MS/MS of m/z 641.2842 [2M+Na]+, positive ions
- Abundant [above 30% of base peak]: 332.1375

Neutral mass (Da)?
309.1477
Q: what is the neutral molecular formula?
C18H19N3O2
Key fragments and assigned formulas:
332.1375 C18H19N3NaO2+
Anyone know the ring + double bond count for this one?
11
Which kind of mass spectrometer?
Bruker timsTOF Pro 2
Collision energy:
60 eV
Collision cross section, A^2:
255.2
